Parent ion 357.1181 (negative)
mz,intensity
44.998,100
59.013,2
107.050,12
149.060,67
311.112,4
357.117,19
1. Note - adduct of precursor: [M+HCOO]-
2. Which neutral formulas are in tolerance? C16H21FO3S (+1.1 ppm), C15H20O7 (-3.2 ppm), C13H19F3O5 (+4.6 ppm), C19H20O2S (+4.8 ppm); 23 CHNOPSFCl formulas within 5 ppm
3. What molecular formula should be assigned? C15H20O7
4. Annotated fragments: 149.060 C9H9O2-; 107.050 C7H7O-; 44.998 CHO2-
5. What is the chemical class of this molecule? Carbohydrates and carbohydrate conjugates
6. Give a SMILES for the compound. CC(=O)c1c(C)cccc1OC1OC(CO)C(O)C(O)C1O
7. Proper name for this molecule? Juniperoside III
8. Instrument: Orbitrap ID-X
9. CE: merged NCE 15/20/60
